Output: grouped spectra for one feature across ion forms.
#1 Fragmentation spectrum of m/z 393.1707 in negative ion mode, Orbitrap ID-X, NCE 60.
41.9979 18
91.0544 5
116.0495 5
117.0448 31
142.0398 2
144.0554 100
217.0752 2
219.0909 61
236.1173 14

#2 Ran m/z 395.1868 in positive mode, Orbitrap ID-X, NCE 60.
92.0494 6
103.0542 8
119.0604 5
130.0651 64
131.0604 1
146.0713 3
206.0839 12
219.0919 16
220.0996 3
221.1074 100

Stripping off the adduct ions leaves 394.1780 from 393.1707 as [M-H]-; 394.1795 from 395.1868 as [M+H]+.
FORMULA	C25H22N4O
FRAGMENTS	from the [M-H]- precursor, 236.1173 C15H14N3-; 219.0909 C15H11N2-; 144.0554 C8H6N3-; 117.0448 C7H5N2-; 41.9979 CNO-
SMILES	O=C(Cn1ccc2ccccc21)NC(Cc1ccccc1)c1nc2ccccc2[nH]1
